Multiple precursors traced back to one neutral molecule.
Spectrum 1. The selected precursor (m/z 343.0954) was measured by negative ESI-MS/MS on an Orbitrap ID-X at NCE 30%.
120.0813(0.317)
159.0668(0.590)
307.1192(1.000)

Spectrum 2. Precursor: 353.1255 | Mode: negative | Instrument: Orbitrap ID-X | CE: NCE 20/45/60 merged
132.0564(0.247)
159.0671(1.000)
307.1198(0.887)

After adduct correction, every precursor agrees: 308.1260 from 343.0954 as [M+Cl]-; 308.1273 from 353.1255 as [M+HCOO]-.
Formula: C17H16N4O2
Fragments: from the [M+Cl]- precursor, 307.1192 C17H15N4O2-, 159.0668 C8H7N4-, 120.0813 C8H10N-
Smiles: c12cccnc1ncnc2NCC(O)c1ccc2c(c1)CCO2
